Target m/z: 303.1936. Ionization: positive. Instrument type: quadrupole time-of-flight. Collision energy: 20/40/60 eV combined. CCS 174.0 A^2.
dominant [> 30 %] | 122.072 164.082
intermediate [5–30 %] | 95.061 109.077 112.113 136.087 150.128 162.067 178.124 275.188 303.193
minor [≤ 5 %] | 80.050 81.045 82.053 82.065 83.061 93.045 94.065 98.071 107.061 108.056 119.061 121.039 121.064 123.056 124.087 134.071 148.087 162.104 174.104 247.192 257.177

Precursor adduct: [M+H]+
Neutral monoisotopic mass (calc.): 302.1855
Assign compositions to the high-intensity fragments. 164.082 C8H10N3O+; 162.067 C8H8N3O+; 112.113 C7H14N+; 81.045 C4H5N2+
Which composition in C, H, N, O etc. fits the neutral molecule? C15H22N6O
Does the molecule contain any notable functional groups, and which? amide, pyrrolidine, pyrazole
SMILES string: n1nn(-c2ccn(C)n2)c(C)c1C(=O)N1CC(C)(C)CC1C
